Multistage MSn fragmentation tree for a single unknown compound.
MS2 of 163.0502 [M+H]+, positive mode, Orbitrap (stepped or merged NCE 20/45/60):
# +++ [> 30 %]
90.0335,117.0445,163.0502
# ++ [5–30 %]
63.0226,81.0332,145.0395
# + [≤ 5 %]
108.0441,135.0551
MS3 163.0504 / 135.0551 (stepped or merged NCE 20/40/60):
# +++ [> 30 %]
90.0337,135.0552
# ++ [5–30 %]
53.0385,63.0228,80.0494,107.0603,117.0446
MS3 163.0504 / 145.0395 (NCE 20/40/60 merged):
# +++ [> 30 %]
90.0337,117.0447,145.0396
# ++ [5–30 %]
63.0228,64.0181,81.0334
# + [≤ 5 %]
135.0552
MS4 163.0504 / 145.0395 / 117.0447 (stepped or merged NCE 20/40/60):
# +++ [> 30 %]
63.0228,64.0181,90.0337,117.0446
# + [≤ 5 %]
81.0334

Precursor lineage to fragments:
C8H7N2O2+, minus CO gives C7H7N2O+
C8H7N2O2+, minus H2O gives C8H5N2O+, minus CO gives C7H5N2+
{"formula": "C8H6N2O2", "name": "1H-Indazole-7-carboxylic acid", "smiles": "O=C(O)c1cccc2cn[nH]c12"}
